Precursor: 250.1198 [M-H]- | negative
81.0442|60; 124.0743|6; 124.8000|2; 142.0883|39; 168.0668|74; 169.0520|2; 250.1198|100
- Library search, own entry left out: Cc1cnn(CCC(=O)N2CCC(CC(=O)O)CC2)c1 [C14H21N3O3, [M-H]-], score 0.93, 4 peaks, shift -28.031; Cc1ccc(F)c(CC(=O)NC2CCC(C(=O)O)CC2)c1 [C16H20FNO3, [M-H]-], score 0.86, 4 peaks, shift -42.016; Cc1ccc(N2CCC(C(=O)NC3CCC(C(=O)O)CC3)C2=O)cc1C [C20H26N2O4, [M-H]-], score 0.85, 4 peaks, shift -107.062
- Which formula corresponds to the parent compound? C12H17N3O3
- Structural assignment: Cc1[nH]ncc1C(=O)NC1CCC(C(=O)O)CC1
- Which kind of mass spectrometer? Bruker timsTOF Pro 2
- Collision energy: 20 eV
